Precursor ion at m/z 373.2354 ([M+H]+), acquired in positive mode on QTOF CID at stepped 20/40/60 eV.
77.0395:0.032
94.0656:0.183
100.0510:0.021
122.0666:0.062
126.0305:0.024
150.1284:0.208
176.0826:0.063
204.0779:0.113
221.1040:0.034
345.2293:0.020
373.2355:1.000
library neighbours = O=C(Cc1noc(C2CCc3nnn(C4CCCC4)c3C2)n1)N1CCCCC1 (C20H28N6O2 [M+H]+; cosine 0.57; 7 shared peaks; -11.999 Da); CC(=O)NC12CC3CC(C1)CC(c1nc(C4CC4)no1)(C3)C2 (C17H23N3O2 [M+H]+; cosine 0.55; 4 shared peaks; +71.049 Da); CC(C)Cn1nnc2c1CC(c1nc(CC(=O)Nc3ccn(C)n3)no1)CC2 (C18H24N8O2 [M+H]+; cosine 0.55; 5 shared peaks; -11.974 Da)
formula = C19H28N6O2
groups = amide
smiles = CC(C)Cn1nnc2c1CC(c1nc(CC(=O)NC3CCCC3)no1)CC2
